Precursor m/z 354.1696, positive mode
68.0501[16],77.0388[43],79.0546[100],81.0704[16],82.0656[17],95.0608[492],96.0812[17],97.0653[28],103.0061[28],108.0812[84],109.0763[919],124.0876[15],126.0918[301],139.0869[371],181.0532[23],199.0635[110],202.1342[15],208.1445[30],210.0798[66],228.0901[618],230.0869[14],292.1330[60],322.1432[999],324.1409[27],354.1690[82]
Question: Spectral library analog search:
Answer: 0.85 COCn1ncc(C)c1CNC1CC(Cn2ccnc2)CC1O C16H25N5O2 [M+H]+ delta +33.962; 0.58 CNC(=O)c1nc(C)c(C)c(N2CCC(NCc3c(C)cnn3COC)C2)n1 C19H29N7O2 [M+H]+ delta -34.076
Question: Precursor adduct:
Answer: [M+H]+
Question: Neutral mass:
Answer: 353.1619
Question: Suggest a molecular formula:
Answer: C16H24ClN5O2
Question: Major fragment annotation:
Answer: 322.1432 C15H21ClN5O+; 228.0901 C10H15ClN3O+; 139.0869 C7H11N2O+; 109.0763 C6H9N2+; 95.0608 C5H7N2+
Question: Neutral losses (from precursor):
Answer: CH4O (methanol) to 322.1432
Question: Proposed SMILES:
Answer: COCn1ncc(C)c1CNC1CC(Cn2cc(Cl)cn2)CC1O
Question: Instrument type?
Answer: Bruker timsTOF Pro 2
Question: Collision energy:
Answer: 20/40/60 eV combined
Question: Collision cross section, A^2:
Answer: 179.6
